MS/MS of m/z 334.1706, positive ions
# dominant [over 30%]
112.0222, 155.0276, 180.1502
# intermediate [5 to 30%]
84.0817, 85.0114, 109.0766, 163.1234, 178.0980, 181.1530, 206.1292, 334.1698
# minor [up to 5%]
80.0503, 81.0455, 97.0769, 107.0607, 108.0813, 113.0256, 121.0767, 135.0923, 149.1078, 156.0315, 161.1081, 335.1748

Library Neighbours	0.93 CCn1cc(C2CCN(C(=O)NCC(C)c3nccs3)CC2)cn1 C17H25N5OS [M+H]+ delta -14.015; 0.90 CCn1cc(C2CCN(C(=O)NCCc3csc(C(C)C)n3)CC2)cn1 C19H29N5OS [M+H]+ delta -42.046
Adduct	[M+H]+
Candidate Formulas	C10H22F3N5O4 (+2.8 ppm), C16H23N5OS (+3.0 ppm), C12H23N5O6 (-4.5 ppm); 33 CHNOPSFCl formulas within 10 ppm
Formula	C16H23N5OS
Fragments	180.1502 C10H18N3+, 155.0276 C6H7N2OS+, 112.0222 C5H6NS+, 109.0766 C6H9N2+, 84.0817 C5H10N+
Smiles	CCn1cc(C2CCN(C(=O)NCCc3cscn3)CC2)cn1
Instrument	Bruker timsTOF Pro 2
Collision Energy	stepped 20/40/60 eV
Ccs	187.4
